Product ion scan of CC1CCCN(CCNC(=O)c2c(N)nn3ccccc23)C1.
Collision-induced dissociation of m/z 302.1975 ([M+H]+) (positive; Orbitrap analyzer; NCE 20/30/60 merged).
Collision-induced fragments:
**Tall, above 30% of base peak** 159.0665 160.0505 169.1336 203.0928 302.1977
**Medium, 5-30%** 99.0552 105.0446 132.0556
